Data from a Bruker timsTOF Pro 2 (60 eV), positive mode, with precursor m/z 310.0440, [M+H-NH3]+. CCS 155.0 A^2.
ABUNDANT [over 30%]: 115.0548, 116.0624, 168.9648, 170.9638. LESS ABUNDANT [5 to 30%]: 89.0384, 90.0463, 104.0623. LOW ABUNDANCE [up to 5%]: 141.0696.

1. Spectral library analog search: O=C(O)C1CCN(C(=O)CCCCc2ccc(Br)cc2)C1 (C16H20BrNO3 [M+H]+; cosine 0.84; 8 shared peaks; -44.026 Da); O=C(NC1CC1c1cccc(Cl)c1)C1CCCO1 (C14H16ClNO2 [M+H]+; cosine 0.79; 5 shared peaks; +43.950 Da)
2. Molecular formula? C14H19BrN2O2
3. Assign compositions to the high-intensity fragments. 168.9648 C7H6Br+, 116.0624 C9H8+, 115.0548 C9H7+, 90.0463 C7H6+, 89.0384 C7H5+
4. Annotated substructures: amide, benzene ring, aryl bromide
5. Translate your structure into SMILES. CN(CC(N)=O)C(=O)CCCCc1ccc(Br)cc1
6. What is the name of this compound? 5-(4-bromophenyl)-N-(carbamoylmethyl)-N-methylpentanamide
